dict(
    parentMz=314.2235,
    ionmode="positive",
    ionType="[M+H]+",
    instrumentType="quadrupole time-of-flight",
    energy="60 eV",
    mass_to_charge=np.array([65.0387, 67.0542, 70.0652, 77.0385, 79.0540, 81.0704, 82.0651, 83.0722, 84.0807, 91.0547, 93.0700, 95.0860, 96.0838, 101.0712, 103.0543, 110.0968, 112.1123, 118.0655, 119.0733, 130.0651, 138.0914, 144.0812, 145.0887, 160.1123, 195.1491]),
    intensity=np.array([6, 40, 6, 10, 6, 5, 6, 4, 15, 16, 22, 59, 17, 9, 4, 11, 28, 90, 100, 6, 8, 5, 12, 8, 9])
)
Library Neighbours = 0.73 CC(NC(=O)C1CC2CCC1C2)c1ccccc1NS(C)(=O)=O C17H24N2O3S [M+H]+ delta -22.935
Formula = C19H27N3O
Diagnostic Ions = 91.0547 = benzyl/tropylium, 84.0807 = tetrahydropyridinium (piperidine type), 77.0385 = phenyl
Smiles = CC(CNC(=O)N1CCCC2(CC2)C1)N1CCc2ccccc21
Name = N-[2-(2,3-dihydro-1H-indol-1-yl)propyl]-5-azaspiro[2.5]octane-5-carboxamide
